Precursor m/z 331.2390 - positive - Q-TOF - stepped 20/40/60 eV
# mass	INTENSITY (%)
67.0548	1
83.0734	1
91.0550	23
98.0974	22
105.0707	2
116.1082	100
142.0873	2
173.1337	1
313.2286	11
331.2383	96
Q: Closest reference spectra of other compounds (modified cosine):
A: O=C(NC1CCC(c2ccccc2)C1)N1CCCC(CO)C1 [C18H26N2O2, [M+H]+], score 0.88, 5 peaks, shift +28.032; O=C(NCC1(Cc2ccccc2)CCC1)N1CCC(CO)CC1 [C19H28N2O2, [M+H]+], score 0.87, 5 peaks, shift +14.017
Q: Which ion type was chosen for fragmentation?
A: [M+H]+
Q: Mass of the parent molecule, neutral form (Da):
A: 330.2307
Q: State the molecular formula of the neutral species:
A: C20H30N2O2
Q: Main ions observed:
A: 116.1082 C6H14NO+, 98.0974 C6H12N+, 91.0550 C7H7+
Q: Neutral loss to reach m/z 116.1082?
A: C14H17NO
Q: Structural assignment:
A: CN(CC1CC(O)C1)C(=O)NCC1(Cc2ccccc2)CCCC1
